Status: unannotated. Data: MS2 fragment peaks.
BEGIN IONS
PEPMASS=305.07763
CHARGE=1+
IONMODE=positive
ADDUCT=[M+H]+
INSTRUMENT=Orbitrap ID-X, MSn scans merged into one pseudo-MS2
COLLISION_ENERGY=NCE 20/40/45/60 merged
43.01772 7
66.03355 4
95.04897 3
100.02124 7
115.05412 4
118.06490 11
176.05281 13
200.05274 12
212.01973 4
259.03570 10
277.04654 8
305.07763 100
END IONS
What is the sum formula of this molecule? C15H16N2OS2
Assigned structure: CCSc1nc(=S)n(-c2ccccc2)c(C)c1C(C)=O
